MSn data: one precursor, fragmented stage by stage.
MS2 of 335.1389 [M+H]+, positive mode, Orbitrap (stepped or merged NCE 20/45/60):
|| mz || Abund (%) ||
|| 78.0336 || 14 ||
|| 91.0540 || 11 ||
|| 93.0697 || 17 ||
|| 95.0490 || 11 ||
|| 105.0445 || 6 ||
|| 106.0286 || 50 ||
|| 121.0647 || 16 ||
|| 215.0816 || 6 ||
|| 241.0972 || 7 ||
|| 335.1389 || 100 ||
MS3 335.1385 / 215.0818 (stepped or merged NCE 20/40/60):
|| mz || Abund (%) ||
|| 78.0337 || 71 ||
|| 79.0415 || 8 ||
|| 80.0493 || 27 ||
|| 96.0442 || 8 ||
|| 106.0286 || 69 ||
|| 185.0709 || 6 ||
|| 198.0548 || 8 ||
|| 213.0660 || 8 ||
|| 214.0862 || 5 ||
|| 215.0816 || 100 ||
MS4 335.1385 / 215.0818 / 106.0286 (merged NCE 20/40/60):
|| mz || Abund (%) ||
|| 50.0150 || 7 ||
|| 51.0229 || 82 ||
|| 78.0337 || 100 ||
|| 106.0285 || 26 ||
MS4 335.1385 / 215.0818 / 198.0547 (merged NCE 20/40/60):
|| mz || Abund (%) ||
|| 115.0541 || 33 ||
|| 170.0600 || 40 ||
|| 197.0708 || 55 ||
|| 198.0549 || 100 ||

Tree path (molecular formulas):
C20H19N2O3+, minus C8H8O gives C12H11N2O2+, minus C6H7NO gives C6H4NO+
C20H19N2O3+, minus C8H8O gives C12H11N2O2+, minus H3N gives C12H8NO2+
{"formula": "C20H18N2O3", "name": "N-[3-(2-phenoxyethoxy)phenyl]nicotinamide", "smiles": "O=C(Nc1cccc(OCCOc2ccccc2)c1)c1cccnc1"}
